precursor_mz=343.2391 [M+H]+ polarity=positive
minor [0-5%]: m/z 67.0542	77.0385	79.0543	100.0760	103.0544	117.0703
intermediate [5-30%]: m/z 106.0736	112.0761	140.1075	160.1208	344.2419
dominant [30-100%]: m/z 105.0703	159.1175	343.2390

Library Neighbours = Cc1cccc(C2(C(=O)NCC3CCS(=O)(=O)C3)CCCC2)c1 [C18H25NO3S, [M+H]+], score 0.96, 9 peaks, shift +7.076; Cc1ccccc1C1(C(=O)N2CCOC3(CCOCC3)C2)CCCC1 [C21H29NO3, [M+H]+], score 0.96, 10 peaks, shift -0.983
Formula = C21H30N2O2
Fragments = 159.1175 C12H15+, 140.1075 C8H14NO+, 112.0761 C6H10NO+, 105.0703 C8H9+, 67.0542 C5H7+
Diagnostic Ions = 77.0385 = phenyl
Groups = amide, tertiary amine, benzene ring, morpholine
Smiles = Cc1ccccc1C1(C(=O)NCC2(N3CCOCC3)CC2)CCCC1
Name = 1-(2-methylphenyl)-N-{[1-(morpholin-4-yl)cyclopropyl]methyl}cyclopentane-1-carboxamide
Instrument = Bruker timsTOF Pro 2
Collision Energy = 20/40/60 eV combined
Ccs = 183.3
